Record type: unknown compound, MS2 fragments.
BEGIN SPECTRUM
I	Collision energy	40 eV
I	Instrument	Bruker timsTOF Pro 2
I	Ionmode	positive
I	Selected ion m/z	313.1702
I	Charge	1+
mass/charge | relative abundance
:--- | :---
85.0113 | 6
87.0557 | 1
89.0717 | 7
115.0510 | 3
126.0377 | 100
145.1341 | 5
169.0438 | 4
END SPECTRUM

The [M+H]+ assignment implies a neutral mass of 313.1702 - 1.0073 = 312.1629 Da.
Considering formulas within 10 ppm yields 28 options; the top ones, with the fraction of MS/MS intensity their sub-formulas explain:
C11H25FN4O3S -0.7 ppm, 17%
C12H29N2O3PS -2.3 ppm, 17%
C14H24N4O2S +3.0 ppm, 100%
C9H22F2N8S -8.6 ppm, 84%
C19H24N2S -9.9 ppm, 84%
Flag: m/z 89.0717 has no C19H24N2S-derived formula; C14H24N4O2S gives C3H9N2O+.
C14H24N4O2S (+3.0 ppm, RDBE 5) gives the best fit to the product ions.
Given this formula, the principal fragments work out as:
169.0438 C7H9N2OS+, loss of C7H16N2O
145.1341 C7H17N2O+, loss of C7H8N2OS
126.0377 C6H8NS+, loss of C8H17N3O2
89.0717 C3H9N2O+, loss of C11H16N2OS
Structural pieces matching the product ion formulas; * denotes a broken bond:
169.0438 *C(=O)NC(C)c1csc(C)n1
145.1341 *NC(C)C(=O)NC(C)(C)C
126.0377 *C(C)c1csc(C)n1
So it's Cc1nc(C(C)NC(=O)NC(C)C(=O)NC(C)(C)C)cs1, which fits C14H24N4O2S.
